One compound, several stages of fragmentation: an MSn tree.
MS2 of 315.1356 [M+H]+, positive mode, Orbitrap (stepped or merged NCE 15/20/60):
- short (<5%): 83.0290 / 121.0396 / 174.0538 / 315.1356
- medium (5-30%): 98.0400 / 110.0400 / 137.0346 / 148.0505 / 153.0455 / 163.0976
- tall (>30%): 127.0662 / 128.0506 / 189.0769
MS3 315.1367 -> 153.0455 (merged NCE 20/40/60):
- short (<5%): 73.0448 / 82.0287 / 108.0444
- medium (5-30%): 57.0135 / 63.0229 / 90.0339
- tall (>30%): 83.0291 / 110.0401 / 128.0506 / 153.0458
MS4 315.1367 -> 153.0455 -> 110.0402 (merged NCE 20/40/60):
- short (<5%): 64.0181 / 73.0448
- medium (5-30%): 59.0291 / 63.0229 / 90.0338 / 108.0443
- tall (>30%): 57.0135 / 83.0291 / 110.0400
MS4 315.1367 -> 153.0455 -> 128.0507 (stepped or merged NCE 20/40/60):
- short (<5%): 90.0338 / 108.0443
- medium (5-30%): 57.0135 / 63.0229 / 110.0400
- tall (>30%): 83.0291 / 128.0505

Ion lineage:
C15H16FN6O+ -(C8H10N4)-> C7H6FN2O+ -(CHNO)-> C6H5FN+
{"formula": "C15H15FN6O", "smiles": "Cc1nn(C)c2ncc(NC(=O)NCc3ncccc3F)cc12"}
